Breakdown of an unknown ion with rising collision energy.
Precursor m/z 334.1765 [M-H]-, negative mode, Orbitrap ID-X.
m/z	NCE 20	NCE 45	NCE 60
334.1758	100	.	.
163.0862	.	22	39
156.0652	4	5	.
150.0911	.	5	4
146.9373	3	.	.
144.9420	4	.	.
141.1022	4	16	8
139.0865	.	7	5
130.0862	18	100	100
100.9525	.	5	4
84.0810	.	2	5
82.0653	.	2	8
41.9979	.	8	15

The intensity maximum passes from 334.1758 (C17H24N3O4-) at low energy to 130.0862 (C6H12NO2-) at high energy.
Key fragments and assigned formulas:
163.0862 C9H11N2O-, 130.0862 C6H12NO2-, 41.9979 CNO-
What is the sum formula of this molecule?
C17H25N3O4
Connectivity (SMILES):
C(C)(C)CC(NC(=O)Cn1nc2c(cc1=O)CCCCC2)C(=O)O
